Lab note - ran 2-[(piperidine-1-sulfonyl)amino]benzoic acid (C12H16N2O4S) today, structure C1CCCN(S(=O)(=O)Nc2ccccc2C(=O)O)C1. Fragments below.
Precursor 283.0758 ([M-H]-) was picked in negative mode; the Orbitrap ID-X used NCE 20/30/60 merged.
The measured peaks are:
# abundant (> 30 %)
90.0349 [C6H4N-] 91.0428 [C6H5N-] 134.0245 [C7H4NO2-] 197.9859 [C7H4NO4S-] 283.0748 [C12H15N2O4S-]
# less abundant (5–30 %)
41.9983 106.0299 [C6H4NO-] 155.0043 [C6H5NO2S-] 239.0852 [C11H15N2O2S-]
